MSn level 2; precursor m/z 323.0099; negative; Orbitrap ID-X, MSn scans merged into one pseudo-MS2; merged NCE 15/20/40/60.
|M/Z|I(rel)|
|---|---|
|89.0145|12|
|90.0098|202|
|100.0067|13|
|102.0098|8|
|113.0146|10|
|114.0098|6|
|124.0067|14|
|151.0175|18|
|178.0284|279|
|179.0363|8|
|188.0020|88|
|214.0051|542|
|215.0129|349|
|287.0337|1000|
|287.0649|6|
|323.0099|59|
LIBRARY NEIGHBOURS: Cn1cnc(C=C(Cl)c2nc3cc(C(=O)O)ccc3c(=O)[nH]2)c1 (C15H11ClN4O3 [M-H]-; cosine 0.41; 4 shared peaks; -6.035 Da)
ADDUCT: [M-H]-
FORMULA: C13H10Cl2N4O2
NEUTRAL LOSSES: ClH (hydrogen chloride) to 287.0337
RDBE: 10
SMILES: CCOC(=O)c1nn(-c2ccc(Cl)cc2Cl)c(N)c1C#N
